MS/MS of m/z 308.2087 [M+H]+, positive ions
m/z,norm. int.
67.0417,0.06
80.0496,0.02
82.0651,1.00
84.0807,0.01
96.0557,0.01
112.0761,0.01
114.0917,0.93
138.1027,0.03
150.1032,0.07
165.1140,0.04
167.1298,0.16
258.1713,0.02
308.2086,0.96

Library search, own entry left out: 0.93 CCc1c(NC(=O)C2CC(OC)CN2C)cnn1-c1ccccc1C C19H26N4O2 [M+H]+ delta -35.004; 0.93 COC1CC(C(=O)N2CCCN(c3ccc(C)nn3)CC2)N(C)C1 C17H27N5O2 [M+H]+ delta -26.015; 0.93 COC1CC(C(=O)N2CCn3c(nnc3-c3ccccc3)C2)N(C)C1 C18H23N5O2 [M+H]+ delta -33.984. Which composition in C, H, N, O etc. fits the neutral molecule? C15H25N5O2. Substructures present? amide; methoxy; tertiary amine; pyrrolidine. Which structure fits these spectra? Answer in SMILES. COC1CC(C(=O)NCc2nnc3n2CCCCC3)N(C)C1. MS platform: Bruker timsTOF Pro 2. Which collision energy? 20/40/60 eV combined. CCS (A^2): 171.0.
